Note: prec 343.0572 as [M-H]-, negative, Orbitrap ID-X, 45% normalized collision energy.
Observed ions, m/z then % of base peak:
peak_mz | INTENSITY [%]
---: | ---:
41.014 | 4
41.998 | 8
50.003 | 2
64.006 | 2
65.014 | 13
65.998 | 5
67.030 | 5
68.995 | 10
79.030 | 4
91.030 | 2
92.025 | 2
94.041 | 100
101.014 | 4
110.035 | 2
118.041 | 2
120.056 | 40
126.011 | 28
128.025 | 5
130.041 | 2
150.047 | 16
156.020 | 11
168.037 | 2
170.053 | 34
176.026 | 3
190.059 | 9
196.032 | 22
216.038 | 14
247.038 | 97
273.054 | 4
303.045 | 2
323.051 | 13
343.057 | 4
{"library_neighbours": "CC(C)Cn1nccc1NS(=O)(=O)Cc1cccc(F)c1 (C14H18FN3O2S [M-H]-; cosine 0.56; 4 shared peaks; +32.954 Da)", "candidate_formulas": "C13H12F3N4O2P (-1.5 ppm), C14H12ClF3N4O (-2.0 ppm), C10H13N6O6P (+3.1 ppm), C9H14F6N2O3S (+4.5 ppm); 63 CHNOPSFCl formulas within 5 ppm", "formula": "C14H12ClF3N4O", "fragments": "247.038 C11H8ClN4O-, 120.056 C6H6N3-, 94.041 C4H4N3-", "diagnostic_ions": "41.998 = cyanate", "smiles": "O=C(Nc1ccc(Cl)cc1)c1cnn2c1NCCC2C(F)(F)F"}
